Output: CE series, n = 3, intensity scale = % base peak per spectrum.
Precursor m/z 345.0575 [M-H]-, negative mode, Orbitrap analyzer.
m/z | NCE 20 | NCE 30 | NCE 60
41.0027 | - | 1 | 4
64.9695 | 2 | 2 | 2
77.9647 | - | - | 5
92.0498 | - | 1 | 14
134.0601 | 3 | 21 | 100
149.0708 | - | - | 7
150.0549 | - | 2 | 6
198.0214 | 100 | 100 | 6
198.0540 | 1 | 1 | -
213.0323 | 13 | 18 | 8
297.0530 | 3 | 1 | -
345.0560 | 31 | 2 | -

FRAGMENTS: 198.0214 C8H8NO3S-
FORMULA: C13H18N2O5S2
SMILES: CSCCC(NS(=O)(=O)c1ccc(NC(C)=O)cc1)C(=O)O
